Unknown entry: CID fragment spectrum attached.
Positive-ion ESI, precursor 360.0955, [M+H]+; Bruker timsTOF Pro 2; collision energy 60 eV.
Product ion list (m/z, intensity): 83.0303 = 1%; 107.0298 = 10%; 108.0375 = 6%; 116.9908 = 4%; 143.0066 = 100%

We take [M+H]+, so the intact neutral weighs 360.0955 - 1.0073 = 359.0882 Da.
Elemental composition C15H19ClFN3O2S (+3.3 ppm, RDBE 7), picked from 108 formulas within 10 ppm.
Assign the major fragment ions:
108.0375 C7H5F+, loss of C8H15ClN3O2S
107.0298 C7H4F+, loss of C8H16ClN3O2S
Suggested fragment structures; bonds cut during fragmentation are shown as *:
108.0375 *Cc1ccc(F)cc1*
107.0298 *Cc1ccc(F)cc1*
Here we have 4-({4-[(2-chloro-4-fluorophenyl)methyl]piperazin-1-yl}sulfonyl)butanenitrile, C15H19ClFN3O2S, whose SMILES is N#CCCCS(=O)(=O)N1CCN(Cc2ccc(F)cc2Cl)CC1.
